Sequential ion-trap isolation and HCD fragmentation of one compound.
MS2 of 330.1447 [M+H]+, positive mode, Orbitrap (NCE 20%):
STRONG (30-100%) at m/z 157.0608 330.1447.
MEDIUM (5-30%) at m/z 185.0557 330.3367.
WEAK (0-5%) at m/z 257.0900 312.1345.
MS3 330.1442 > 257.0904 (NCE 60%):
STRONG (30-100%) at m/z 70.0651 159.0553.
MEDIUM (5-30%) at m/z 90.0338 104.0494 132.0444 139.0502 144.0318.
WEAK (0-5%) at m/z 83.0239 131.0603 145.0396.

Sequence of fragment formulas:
C17H20N3O4+ -(C3H7NO)-> C14H13N2O3+
formula	C17H19N3O4
smiles	CCC1CN(C(=O)c2nc(OC)cc(OC)n2)c2ccccc2O1
